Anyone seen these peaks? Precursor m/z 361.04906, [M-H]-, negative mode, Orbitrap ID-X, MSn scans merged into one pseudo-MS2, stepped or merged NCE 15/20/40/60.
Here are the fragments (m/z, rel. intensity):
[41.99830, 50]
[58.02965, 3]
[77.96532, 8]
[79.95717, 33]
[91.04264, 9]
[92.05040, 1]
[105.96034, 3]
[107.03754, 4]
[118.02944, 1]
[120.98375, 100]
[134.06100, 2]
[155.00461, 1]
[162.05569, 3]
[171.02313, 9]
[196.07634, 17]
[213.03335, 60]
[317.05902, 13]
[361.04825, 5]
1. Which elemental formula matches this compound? C16H14N2O6S
2. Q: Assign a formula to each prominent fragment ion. 317.05902 C15H13N2O4S-; 213.03335 C8H9N2O3S-; 196.07634 C13H10NO-; 171.02313 C6H7N2O2S-; 120.98375 C2H3NO3S-; 91.04264 C6H5N-; 79.95717 O3S-; 41.99830 CNO-
3. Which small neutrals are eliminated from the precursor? CO2 (carbon dioxide) to 317.05902
4. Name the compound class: Benzene and substituted derivatives / Anilides
5. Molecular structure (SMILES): CC(=O)NS(=O)(=O)c1ccc(NC(=O)c2ccccc2C(=O)O)cc1
6. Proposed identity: Phthalylsulfacetamide
